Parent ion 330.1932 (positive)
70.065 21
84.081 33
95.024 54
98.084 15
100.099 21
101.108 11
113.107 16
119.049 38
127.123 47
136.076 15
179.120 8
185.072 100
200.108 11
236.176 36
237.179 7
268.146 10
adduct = [M+H]+
formula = C17H23N5O2
groups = amide; tertiary amine; benzene ring; piperazine; imidazole
smiles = CN1CCN(CCOc2ccc(NC(=O)c3cnc[nH]3)cc2)CC1
name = N-{4-[2-(4-methylpiperazin-1-yl)ethoxy]phenyl}-1H-imidazole-5-carboxamide
instrument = Bruker timsTOF Pro 2
collision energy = 40 eV
ccs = 173.2
